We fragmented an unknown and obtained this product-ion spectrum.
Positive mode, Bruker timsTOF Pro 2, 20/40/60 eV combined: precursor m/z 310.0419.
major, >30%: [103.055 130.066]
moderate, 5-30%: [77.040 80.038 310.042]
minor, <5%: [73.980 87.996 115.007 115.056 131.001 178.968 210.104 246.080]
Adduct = [M+H-NH3]+
Formula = C13H15ClN4O2S
Smiles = Cn1ncc(Cl)c1S(=O)(=O)NC1Cc2ccccc2C1N
